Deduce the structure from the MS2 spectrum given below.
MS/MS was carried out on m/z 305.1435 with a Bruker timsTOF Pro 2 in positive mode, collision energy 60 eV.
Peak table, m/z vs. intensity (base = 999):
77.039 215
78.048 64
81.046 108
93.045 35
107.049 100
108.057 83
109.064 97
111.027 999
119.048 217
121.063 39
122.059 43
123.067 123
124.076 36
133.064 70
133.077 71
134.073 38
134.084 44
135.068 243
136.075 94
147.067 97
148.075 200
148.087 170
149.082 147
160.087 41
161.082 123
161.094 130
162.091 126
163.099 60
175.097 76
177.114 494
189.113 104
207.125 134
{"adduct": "[M+H]+", "fragments": "207.125 C10H15N4O+; 177.114 C9H13N4+; 161.082 C8H9N4+; 149.082 C7H9N4+; 148.087 C8H10N3+; 135.068 C6H7N4+; 123.067 C5H7N4+; 111.027 C6H7S+", "formula": "C15H20N4OS", "smiles": "OCC1CCCN1c1cc(NCCc2cccs2)ncn1"}
